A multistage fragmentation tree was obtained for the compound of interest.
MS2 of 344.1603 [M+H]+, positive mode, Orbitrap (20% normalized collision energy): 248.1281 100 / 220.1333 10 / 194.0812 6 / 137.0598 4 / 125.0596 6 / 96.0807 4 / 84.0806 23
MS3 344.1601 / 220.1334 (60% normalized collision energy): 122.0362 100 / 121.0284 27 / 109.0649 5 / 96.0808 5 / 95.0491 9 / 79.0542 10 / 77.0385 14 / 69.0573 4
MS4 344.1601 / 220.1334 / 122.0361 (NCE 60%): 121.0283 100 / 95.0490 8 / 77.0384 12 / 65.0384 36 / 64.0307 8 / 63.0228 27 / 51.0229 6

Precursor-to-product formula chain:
C18H22N3O4+, minus C5H4N2O2 gives C13H18NO2+, minus C6H12N gives C7H6O2+
Formula	C18H21N3O4
Smiles	COc1ccccc1OCC(=O)N1CCCC(Oc2ncccn2)C1
